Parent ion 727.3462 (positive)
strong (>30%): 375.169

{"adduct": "[2M+Na]+", "neutral_mass": "352.1787", "formula": "C21H24N2O3", "rdbe": "11", "instrument": "Bruker timsTOF Pro 2", "collision_energy": "40 eV", "ccs": "266.6"}
